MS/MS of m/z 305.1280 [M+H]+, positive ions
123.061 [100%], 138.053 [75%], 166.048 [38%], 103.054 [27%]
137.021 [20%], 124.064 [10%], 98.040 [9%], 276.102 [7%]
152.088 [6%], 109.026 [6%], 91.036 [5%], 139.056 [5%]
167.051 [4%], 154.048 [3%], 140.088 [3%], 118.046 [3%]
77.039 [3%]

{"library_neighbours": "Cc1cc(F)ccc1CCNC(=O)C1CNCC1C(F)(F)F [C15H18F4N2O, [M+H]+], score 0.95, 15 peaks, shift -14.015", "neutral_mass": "304.1199", "candidate_formulas": "C14H16F4N2O (+2.8 ppm), C17H21O3P (-6.9 ppm), C11H20F4N2OS (-8.3 ppm); 43 CHNOPSFCl formulas within 10 ppm", "formula": "C14H16F4N2O", "fragments": "166.048 C6H7F3NO+, 138.053 C5H7F3N+, 123.061 C8H8F+", "rdbe": "6", "smiles": "O=C(NCCc1ccccc1F)C1CNCC1C(F)(F)F", "instrument": "Bruker timsTOF Pro 2", "collision_energy": "40 eV", "ccs": "163.1"}
